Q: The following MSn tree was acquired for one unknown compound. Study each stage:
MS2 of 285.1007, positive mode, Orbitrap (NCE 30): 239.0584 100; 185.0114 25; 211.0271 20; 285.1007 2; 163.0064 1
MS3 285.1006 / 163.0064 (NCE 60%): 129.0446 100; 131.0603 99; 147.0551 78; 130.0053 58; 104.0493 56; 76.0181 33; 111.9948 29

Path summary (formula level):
C13H18ClN2O3+, minus C5H14O3 gives C8H4ClN2+
{"adduct": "[M+H]+", "formula": "C13H17ClN2O3", "smiles": "CCOC1CCCN(c2ncc(C(=O)O)cc2Cl)C1", "name": "5-chloro-6-(3-ethoxypiperidin-1-yl)pyridine-3-carboxylic acid"}
